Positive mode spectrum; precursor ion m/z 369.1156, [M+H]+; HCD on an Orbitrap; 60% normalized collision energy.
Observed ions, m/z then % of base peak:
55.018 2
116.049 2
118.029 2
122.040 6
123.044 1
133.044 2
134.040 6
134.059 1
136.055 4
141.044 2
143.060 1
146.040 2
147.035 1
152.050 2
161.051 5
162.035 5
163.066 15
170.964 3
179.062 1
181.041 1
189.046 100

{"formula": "C19H14F2N4O2", "fragments": "189.046 C10H6FN2O+, 163.066 C9H8FN2+, 162.035 C9H5FNO+, 161.051 C9H6FN2+, 136.055 C8H7FN+, 134.040 C8H5FN+, 122.040 C7H5FN+", "smiles": "C=CC(=O)Nc1cc(NC(=O)c2cnn(-c3ccccc3F)c2)ccc1F"}
